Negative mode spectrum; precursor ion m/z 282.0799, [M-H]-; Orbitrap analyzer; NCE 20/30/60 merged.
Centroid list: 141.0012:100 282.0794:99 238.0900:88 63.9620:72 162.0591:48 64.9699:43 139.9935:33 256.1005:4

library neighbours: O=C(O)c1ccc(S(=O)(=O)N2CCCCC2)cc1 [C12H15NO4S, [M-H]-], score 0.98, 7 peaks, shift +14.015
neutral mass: 283.0878
formula: C13H17NO4S
fragments: 238.0900 C12H16NO2S-; 162.0591 C6H12NO2S-; 141.0012 C6H5O2S-; 64.9699 HO2S-; 63.9620 O2S-
smiles: CC1CCCN(S(=O)(=O)c2ccc(C(=O)O)cc2)C1
